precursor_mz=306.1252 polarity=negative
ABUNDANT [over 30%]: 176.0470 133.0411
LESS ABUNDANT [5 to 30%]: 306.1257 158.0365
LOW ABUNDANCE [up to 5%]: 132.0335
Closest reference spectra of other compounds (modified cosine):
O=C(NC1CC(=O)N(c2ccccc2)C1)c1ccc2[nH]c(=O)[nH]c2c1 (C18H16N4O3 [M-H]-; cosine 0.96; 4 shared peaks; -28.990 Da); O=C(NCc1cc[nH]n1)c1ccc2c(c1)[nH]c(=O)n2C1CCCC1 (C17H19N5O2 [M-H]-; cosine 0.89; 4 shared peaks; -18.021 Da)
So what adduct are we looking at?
[M-H]-
What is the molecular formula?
C18H17N3O2
Q: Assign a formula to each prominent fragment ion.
176.0470 C8H6N3O2-, 158.0365 C8H4N3O-, 133.0411 C7H5N2O-, 132.0335 C7H4N2O-
What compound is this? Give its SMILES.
CC1(NC(=O)c2ccc3[nH]c(=O)[nH]c3c2)Cc2ccccc2C1
Which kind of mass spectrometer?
Bruker timsTOF Pro 2
Which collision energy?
40 eV
CCS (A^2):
184.4
